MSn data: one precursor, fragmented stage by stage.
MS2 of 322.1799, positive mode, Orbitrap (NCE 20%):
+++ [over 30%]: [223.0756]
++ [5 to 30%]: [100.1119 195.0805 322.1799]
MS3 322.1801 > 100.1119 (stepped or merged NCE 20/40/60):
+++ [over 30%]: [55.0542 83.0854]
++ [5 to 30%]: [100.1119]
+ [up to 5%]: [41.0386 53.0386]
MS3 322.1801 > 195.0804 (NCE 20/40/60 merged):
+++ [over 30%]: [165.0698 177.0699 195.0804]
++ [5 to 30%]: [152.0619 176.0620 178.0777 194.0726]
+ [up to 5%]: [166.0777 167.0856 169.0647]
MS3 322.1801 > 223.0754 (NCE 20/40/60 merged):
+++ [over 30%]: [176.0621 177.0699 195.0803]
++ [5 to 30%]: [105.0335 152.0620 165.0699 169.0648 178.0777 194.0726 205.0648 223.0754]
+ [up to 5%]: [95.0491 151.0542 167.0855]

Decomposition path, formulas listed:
C21H24NO2+ -(C15H10O2)-> C6H14N+
C21H24NO2+ -(C7H13NO)-> C14H11O+
C21H24NO2+ -(C6H13N)-> C15H11O2+
Question: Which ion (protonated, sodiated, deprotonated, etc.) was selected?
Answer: [M+H]+
Question: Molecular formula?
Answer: C21H23NO2
Question: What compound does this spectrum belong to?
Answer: 3-benzyl-2-cyclohexyl-3-hydroxyisoindol-1-one
Question: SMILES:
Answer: O=C1c2ccccc2C(O)(Cc2ccccc2)N1C1CCCCC1
